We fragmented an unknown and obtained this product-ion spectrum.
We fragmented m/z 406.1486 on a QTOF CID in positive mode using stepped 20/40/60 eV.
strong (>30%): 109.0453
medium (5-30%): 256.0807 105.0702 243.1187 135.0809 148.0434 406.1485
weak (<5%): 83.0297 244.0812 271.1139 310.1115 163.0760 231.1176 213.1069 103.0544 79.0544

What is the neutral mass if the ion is [M+H]+? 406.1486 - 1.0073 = 405.1413 Da.
Entry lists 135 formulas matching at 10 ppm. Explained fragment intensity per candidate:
C19H18F3N5O2 +0.2 ppm, 100%
C21H24FNO4S +0.8 ppm, 100%
C13H20FN7O7 +1.2 ppm, 100%
Fragment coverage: C21H24FNO4S equals C19H18F3N5O2. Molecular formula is C21H24FNO4S (+0.8 ppm, RDBE 10).
Consistent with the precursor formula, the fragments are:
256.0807 C12H15FNO2S+, loss of C9H10O2
244.0812 C11H15FNO2S+, loss of C10H10O2
148.0434 C5H10NO2S+, loss of C16H15FO2
135.0809 C9H11O+, loss of C12H14FNO3S
109.0453 C7H6F+, loss of C14H19NO4S; fluorobenzyl
105.0702 C8H9+, loss of C13H16FNO4S
Which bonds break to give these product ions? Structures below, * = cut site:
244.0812 *N(Cc1ccccc1F)C1CCS(=O)(=O)C1
148.0434 *CN(*)C1CCS(=O)(=O)C1
135.0809 *COc1cccc(C)c1C
109.0453 *Cc1ccccc1F
These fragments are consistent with 2-(2,3-dimethylphenoxy)-N-(1,1-dioxo-1lambda6-thiolan-3-yl)-N-[(2-fluorophenyl)methyl]acetamide, C21H24FNO4S (Cc1cccc(OCC(=O)N(Cc2ccccc2F)C2CCS(=O)(=O)C2)c1C).
